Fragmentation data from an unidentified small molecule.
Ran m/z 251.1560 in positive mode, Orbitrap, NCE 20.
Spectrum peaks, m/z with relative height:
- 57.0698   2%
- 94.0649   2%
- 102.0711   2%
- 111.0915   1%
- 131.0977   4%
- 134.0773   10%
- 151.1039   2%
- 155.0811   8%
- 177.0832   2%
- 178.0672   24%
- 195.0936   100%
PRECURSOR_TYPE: [M+H]+
What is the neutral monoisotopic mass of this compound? 250.1493
Losses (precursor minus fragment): C4H8 (butene) to 195.0936
What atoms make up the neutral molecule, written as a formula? C11H20F2N2O2
Structure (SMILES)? CC(C)(C)OC(=O)N1CCC(CN)C(F)(F)C1
Compound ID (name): TERT-BUTYL 4-(AMINOMETHYL)-3,3-DIFLUOROPIPERIDINE-1-CARBOXYLATE
